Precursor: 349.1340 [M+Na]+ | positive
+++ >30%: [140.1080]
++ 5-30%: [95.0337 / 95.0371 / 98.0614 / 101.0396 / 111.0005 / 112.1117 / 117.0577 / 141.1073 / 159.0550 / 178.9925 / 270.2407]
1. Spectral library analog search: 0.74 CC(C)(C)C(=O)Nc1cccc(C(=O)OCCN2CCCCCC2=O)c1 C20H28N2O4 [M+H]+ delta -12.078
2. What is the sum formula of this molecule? C16H20F2N2O3
3. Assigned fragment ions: 140.1080 C8H14NO+, 98.0614 C5H8NO+, 95.0337 C3H6NNaO+
4. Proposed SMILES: O=C(COc1cc(F)ccc1F)NCCN1CCCCCC1=O
5. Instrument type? Bruker timsTOF Pro 2
6. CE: 60 eV
7. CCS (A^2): 182.1
